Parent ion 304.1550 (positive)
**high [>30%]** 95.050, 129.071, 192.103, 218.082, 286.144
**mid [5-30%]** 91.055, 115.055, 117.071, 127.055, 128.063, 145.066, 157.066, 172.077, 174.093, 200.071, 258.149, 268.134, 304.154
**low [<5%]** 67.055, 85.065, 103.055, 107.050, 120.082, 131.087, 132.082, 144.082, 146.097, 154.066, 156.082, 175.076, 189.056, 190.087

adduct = [M+H]+
formula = C17H21NO4
fragments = 286.144 C17H20NO3+, 218.082 C12H12NO3+, 192.103 C11H14NO2+, 174.093 C11H12NO+, 129.071 C10H9+, 128.063 C10H8+, 127.055 C10H7+, 95.050 C6H7O+
smiles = O=C(O)C1CN(C(=O)C2(O)CCCC2)CC1c1ccccc1
instrument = Bruker timsTOF Pro 2
collision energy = stepped 20/40/60 eV
ccs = 170.6
